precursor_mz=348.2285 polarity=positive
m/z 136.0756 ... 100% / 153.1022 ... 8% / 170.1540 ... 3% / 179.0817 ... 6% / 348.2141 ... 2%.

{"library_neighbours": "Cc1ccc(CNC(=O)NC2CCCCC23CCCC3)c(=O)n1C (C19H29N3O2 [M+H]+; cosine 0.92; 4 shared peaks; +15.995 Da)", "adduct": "[M+H]+", "formula": "C19H29N3O3", "precursor_ion": "C19H30N3O3+", "fragments": "179.0817 C9H11N2O2+, 170.1540 C10H20NO+, 153.1022 C8H13N2O+, 136.0756 C8H10NO+", "smiles": "Cc1ccc(CNC(=O)NC2CCC3(CCOCC3)CC2)c(=O)n1C", "instrument": "Orbitrap ID-X", "collision_energy": "NCE 30"}
